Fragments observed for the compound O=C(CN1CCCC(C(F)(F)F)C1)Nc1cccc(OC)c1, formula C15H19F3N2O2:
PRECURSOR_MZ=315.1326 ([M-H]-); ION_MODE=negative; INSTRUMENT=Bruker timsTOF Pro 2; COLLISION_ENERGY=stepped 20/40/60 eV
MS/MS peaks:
106.0660 (5, C7H8N-), 107.0376 (18, C6H5NO-), 122.0609 (13, C7H8NO-), 122.0635 (2), 134.0247 (35, C7H4NO2-), 255.1168 (4), 295.1269 (100, C15H17F2N2O2-), 315.1329 (75, C15H18F3N2O2-)
CCS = 173.8
